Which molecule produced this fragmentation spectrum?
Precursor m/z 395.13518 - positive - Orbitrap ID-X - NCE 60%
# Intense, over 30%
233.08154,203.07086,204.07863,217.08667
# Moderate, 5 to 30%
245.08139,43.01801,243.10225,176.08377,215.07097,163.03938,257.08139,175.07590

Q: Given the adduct [M+H]+, what is the neutral mass? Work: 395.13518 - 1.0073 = 394.1279 Da.
The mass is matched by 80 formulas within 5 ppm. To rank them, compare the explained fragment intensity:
C20H18N4O5 +0.5 ppm, 100%
C20H26O4S2 +1.7 ppm, 100%
C17H19FN4O6 -2.4 ppm, 100%
C19H22O9 +3.9 ppm, 100%
Candidate C19H22O9 preferred (+3.9 ppm, RDBE 9); candidates such as C20H18N4O5 achieve the same coverage only with more heteroatom kinds.
Annotated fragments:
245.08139 C14H13O4+, loss of C5H10O5
243.10225 C15H15O3+, loss of C4H8O6
233.08154 C13H13O4+, loss of an anhydrohexose (C6H10O5)
217.08667 C13H13O3+, loss of C6H10O6
215.07097 C13H11O3+, loss of a hexose (C6H12O6)
204.07863 C12H12O3+, loss of C7H11O6
203.07086 C12H11O3+, loss of C7H12O6
176.08377 C11H12O2+, loss of C8H11O7
43.01801 C2H3O+, loss of C17H20O8
For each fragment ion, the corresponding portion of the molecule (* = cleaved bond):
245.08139 *C(*)c1c(O)cc(C)c2c(=O)cc(CC(C)=O)oc12
233.08154 *c1c(O)cc(C)c2c(=O)cc(CC(C)=O)oc12
217.08667 *c1cc(C)c2c(=O)cc(CC(C)=O)oc2c1*
215.07097 *c1cc(C)c2c(=O)cc(CC(C)=O)oc2c1*
The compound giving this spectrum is Aloeresin B, C19H22O9, SMILES CC(=O)Cc1cc(=O)c2c(C)cc(O)c(C3OC(CO)C(O)C(O)C3O)c2o1.
